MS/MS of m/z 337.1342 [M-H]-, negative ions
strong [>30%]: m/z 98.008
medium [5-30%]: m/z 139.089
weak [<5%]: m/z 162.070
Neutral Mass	338.1413
Candidate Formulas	C15H22N4O3S (+0.6 ppm), C13H27N2O4PS (-4.3 ppm), C13H21F3N4OS (+7.9 ppm); 52 CHNOPSFCl formulas within 10 ppm
Formula	C15H22N4O3S
Fragments	139.089 C7H11N2O-, 98.008 C4H4NS-
Rdbe	7
Groups	amide; thiazole
Smiles	C(NC(C)=O)C(=O)NCC(=O)NC1(c2nc(C)cs2)CCCC1
Name	2-acetamido-N-({[1-(4-methyl-1,3-thiazol-2-yl)cyclopentyl]carbamoyl}methyl)acetamide
Instrument	Bruker timsTOF Pro 2
Collision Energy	60 eV
Ccs	185.9
